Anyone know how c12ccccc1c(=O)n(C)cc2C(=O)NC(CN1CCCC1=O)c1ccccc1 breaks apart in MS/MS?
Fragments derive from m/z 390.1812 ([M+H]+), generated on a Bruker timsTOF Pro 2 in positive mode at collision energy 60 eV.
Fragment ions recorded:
>30%	89.039 [C7H5+] 131.050 [C9H7O+] 158.061 [C10H8NO+] 186.056 [C11H8NO2+]
5-30%	103.055 [C8H7+] 117.034 [C8H5O+] 143.037 [C9H5NO+]
<5%	115.042 [C8H5N+] 128.050 [C9H6N+] 130.066 [C9H8N+] 145.029
